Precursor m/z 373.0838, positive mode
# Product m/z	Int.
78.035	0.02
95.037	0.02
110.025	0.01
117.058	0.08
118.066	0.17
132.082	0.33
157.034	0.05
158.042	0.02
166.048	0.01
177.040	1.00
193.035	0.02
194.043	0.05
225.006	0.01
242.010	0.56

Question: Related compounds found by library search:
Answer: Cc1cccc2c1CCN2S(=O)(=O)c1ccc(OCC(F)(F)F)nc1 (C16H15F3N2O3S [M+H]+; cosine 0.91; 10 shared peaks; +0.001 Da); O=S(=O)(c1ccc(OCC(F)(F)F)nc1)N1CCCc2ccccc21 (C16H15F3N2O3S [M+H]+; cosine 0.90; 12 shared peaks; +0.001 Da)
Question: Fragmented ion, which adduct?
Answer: [M+H]+
Question: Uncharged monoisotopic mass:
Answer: 372.0755
Question: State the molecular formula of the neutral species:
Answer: C16H15F3N2O3S
Question: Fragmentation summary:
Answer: 242.010 C7H7F3NO3S+
Question: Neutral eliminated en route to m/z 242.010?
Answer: C9H9N
Question: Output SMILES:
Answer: c1ccc2c(c1)C(C)CN2S(=O)(=O)c1ccc(OCC(F)(F)F)nc1
Question: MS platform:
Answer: Bruker timsTOF Pro 2
Question: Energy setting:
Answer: 40 eV
Question: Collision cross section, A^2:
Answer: 180.3
